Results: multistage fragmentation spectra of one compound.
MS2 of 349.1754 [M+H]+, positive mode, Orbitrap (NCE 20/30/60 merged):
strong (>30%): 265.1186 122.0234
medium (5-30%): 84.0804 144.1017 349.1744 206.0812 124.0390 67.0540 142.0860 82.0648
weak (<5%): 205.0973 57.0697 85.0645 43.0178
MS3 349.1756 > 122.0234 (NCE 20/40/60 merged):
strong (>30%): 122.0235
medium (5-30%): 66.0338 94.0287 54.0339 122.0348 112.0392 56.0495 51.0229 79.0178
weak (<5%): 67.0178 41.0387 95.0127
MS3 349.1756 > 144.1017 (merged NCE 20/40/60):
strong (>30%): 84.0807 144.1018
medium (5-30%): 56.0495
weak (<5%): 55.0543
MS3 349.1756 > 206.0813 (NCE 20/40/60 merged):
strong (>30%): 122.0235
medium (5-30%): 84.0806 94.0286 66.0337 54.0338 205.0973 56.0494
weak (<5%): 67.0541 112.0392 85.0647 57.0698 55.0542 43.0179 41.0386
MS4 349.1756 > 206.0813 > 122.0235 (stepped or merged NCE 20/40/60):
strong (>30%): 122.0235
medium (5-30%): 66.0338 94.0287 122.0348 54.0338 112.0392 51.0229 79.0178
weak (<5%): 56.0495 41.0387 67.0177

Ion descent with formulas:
C18H25N2O5+ -(C12H21NO3)-> C6H4NO2+
C18H25N2O5+ -(C11H11NO3)-> C7H14NO2+
C18H25N2O5+ -(C7H13NO2)-> C11H12NO3+ -(C5H8O)-> C6H4NO2+
{"formula": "C18H24N2O5", "smiles": "COC(=O)C1CCCCN1C(=O)c1ccc(OC2CCOCC2)nc1"}
